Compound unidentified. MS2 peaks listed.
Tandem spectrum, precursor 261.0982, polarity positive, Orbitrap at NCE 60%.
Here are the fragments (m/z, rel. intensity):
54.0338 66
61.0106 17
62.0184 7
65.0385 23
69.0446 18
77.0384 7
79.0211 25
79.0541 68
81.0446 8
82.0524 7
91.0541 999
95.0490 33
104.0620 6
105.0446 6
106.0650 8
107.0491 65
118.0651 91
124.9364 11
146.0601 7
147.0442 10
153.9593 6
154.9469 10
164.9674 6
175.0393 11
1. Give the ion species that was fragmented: [M+H]+
2. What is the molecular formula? C12H12N4O3
3. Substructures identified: amide, nitro, benzene ring, imidazole
4. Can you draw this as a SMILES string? O=C(Cn1ccnc1[N+](=O)[O-])NCc1ccccc1
5. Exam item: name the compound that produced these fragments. Benznidazole
